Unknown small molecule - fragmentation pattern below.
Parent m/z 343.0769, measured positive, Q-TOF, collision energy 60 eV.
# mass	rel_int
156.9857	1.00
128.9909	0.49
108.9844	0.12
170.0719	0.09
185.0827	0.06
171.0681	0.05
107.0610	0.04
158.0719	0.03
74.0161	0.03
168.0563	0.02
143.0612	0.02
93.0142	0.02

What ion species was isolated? [M+H]+
Calc. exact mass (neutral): 342.0684
Ion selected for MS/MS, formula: C17H13ClFN4O+
Major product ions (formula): 156.9857 C7H3ClFO+, 128.9909 C6H3ClF+, 108.9844 C6H2Cl+
m/z 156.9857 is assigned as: C7H3ClFO+
The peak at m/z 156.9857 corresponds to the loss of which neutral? C10H10N4
What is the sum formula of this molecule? C17H12ClFN4O
Double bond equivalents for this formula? 13
Q: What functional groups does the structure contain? amide; aniline nitrogen; benzene ring; pyrimidine; aryl fluoride; aryl chloride
Give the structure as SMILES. O=C(Nc1ccc(Nc2ncccn2)cc1)c1c(F)cccc1Cl
